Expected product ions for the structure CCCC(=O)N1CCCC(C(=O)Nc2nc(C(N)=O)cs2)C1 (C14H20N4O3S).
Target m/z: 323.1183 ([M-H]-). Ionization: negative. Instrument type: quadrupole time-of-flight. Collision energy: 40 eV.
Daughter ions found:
99.0016 36 C3H3N2S-
112.0762 11 C6H10NO-
127.0876 19 C6H11N2O-
152.0830 34
210.0702 76 C9H12N3OS-
222.1248 100
246.1247 8
280.1121 18 C13H18N3O2S-
CCS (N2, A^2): 191.2
